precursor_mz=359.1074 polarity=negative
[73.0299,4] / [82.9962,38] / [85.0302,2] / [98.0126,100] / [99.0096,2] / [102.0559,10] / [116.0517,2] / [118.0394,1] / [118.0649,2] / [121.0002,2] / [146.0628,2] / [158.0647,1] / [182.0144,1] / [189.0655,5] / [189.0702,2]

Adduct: [M-H]-
Formula: C18H20N2O4S
Fragments: 189.0655 C10H9N2O2-, 102.0559 C4H8NO2-, 82.9962 C4H3S-
Groups: carboxylic acid; amide; benzene ring; thiophene
Smiles: CC(CNC(=O)C(Cc1ccccc1)NC(=O)c1cccs1)C(=O)O
Instrument: Bruker timsTOF Pro 2
Collision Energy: 60 eV
Ccs: 183.8
